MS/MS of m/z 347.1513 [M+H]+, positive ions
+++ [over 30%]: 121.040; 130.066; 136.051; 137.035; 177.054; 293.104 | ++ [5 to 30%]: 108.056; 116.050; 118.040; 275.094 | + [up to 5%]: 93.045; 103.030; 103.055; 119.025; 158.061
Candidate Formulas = C20H18N4O2 (+3.0 ppm), C11H21F3N4O5 (-6.9 ppm), C12H25ClF2N4OS (+10.0 ppm); 70 CHNOPSFCl formulas within 10 ppm
Formula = C20H18N4O2
Fragments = 293.104 C16H13N4O2+, 275.094 C16H11N4O+, 177.054 C8H7N3O2+, 136.051 C6H6N3O+, 130.066 C9H8N+
Smiles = N#Cc1ccc(CCc2nc(-c3ccc(OCC4CC4)nc3)no2)cc1
Name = 4-(2-{3-[6-(cyclopropylmethoxy)pyridin-3-yl]-1,2,4-oxadiazol-5-yl}ethyl)benzonitrile
Instrument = Bruker timsTOF Pro 2
Collision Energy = 40 eV
Ccs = 179.5
